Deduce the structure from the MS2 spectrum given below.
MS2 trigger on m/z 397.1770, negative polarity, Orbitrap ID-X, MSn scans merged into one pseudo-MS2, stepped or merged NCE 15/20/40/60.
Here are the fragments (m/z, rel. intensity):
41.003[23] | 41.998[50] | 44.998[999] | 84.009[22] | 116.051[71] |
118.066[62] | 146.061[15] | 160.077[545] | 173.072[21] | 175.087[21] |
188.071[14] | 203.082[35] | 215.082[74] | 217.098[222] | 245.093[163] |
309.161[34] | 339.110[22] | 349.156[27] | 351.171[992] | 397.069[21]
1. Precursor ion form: [M+HCOO]-
2. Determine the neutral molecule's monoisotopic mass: 352.1787
3. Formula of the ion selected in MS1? C22H25N2O5-
4. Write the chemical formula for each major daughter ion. 351.171 C21H23N2O3-, 245.093 C13H13N2O3-, 217.098 C12H13N2O2-, 215.082 C12H11N2O2-, 160.077 C10H10NO-
5. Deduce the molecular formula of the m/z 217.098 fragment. C12H13N2O2-
6. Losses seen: CH2O2 (formic acid from the adduct) to 351.171
7. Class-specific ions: 41.998 = cyanate
8. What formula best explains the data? C21H24N2O3
9. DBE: 11
10. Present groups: amide; alcohol; benzene ring
11. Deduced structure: C1CN(C(C)=O)c2ccc(C(=O)NCC(O)c3cc(C)cc(C)c3)cc21
